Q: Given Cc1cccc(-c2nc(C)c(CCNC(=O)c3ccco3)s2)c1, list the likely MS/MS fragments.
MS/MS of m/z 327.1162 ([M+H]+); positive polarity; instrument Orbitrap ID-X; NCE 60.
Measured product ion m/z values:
peak_mz;RA [%];ion
216.084;100;C13H14NS+
203.076;25;C12H13NS+
202.068;10;C12H12NS+
188.052;10;C11H10NS+
135.026;5;
118.065;10;
99.026;45;
97.010;5;C5H5S+
95.012;33;C5H3O2+
65.038;56;
58.995;12;
55.054;3;
